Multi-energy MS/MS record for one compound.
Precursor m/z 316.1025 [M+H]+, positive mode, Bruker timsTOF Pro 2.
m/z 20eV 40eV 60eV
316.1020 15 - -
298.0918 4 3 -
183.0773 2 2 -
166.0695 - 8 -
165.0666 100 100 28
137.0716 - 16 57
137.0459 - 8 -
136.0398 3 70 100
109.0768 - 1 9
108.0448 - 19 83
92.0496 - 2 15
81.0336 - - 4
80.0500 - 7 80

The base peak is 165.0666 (C8H9N2O2+) when the collision energy is low and 136.0398 (C7H6NO2+) when it is high.
fragments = 165.0666 C8H9N2O2+, 136.0398 C7H6NO2+, 108.0448 C6H6NO+
formula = C12H12F3N5O2
smiles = Cc1nn(C)c(=O)c(C(=O)Nc2cc(C(F)(F)F)n[nH]2)c1C
